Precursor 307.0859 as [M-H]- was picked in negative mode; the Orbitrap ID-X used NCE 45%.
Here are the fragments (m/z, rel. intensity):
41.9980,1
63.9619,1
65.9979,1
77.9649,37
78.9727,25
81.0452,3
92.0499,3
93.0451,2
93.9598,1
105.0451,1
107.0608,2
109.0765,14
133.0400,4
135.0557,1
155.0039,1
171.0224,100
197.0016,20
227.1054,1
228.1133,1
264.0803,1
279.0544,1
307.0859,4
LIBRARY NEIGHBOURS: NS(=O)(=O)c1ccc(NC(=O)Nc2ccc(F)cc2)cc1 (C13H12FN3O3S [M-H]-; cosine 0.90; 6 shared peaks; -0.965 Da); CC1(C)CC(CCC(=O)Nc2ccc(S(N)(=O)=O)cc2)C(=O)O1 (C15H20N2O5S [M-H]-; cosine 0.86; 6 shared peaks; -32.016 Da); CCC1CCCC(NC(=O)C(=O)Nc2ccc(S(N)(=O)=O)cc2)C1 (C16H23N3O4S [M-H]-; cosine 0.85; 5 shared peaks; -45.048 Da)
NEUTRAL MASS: 308.0943
FORMULA: C13H16N4O3S
FRAGMENTS: 197.0016 C7H5N2O3S-, 171.0224 C6H7N2O2S-, 133.0400 C7H5N2O-, 109.0765 C6H9N2-, 78.9727 HNO2S-, 77.9649 NO2S-
RDBE: 8
GROUPS: amide, sulfonamide, benzene ring, pyrazole
SMILES: CCn1ncc(C(=O)Nc2ccc(S(N)(=O)=O)cc2)c1C
